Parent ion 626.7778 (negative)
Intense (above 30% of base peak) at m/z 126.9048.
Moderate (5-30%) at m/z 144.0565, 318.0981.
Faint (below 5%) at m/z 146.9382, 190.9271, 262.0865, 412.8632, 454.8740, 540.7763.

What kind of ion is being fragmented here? [M-H]-. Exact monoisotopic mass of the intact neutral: 627.7853. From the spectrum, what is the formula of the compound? C12H11I3N2O4. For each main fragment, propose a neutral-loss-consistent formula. 540.7763 C9H8I3N2O-, 454.8740 C11H9I2N2O2-, 126.9048 I-. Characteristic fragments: 126.9048 = iodide. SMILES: CC(=O)Nc1c(I)c(C(=O)O)c(I)c(N(C)C(C)=O)c1I. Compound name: Metrizoic acid. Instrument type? Orbitrap ID-X, MSn scans merged into one pseudo-MS2. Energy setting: stepped or merged NCE 15/20/40/60.
